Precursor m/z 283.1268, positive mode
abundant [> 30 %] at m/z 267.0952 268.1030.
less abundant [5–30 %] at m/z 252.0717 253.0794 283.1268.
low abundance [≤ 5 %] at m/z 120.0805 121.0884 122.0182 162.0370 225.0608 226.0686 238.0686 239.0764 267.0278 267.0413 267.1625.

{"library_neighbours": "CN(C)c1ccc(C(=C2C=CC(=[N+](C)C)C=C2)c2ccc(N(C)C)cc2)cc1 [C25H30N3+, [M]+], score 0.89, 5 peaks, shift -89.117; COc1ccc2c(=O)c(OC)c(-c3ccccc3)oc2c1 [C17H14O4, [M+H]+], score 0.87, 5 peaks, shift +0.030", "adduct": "[M]+", "formula": "C17H19N2S+", "precursor_ion": "C17H19N2S+", "neutral_losses": "CH3 (a methyl radical) to 268.1030", "class": "Benzothiazoles", "groups": "aniline nitrogen, benzene ring, thiazole", "smiles": "Cc1ccc2c(c1)sc(-c1ccc(N(C)C)cc1)[n+]2C", "instrument": "Orbitrap ID-X", "collision_energy": "NCE 60"}
